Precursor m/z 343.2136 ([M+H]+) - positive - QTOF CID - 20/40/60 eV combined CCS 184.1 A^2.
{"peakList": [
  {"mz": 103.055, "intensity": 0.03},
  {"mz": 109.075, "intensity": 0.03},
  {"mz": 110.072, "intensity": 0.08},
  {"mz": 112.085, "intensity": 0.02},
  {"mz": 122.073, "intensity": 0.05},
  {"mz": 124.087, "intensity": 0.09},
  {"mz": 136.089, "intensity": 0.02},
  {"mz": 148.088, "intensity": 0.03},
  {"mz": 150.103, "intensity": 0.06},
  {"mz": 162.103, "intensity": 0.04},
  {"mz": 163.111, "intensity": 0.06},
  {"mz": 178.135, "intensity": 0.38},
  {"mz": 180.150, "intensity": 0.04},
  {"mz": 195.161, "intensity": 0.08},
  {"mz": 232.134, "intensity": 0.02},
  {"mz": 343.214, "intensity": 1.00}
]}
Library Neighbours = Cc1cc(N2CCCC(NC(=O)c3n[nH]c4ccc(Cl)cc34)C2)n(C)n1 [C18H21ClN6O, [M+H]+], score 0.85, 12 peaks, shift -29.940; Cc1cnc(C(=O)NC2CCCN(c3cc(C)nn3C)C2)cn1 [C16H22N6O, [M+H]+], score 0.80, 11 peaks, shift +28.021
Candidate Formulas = C14H29F3N4S (-0.5 ppm), C11H28ClFN8O (+1.3 ppm), C19H26N4O2 (+2.2 ppm), C15H31FO7 (+2.8 ppm); 33 CHNOPSFCl formulas within 10 ppm
Formula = C19H26N4O2
Groups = amide, alcohol, benzene ring, piperidine, pyrazole
Smiles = Cc1cc(N2CCCC(NC(=O)C(O)Cc3ccccc3)C2)n(C)n1
